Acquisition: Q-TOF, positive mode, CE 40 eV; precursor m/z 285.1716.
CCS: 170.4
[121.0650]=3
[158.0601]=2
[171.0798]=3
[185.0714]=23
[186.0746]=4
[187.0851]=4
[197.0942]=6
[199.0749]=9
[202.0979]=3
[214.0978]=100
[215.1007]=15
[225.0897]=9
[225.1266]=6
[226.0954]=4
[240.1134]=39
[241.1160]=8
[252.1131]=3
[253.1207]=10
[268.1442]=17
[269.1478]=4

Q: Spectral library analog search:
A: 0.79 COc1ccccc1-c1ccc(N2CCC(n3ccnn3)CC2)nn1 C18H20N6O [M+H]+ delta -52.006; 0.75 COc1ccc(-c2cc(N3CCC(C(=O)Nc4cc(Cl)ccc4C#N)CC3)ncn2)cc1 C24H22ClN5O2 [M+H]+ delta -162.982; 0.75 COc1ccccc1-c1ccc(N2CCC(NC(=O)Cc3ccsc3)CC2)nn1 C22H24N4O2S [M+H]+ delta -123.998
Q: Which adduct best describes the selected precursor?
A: [M+H]+
Q: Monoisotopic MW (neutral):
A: 284.1637
Q: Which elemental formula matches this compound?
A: C16H20N4O
Q: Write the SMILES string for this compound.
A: COc1ccc(-c2ccnc(N3CCC(N)CC3)n2)cc1
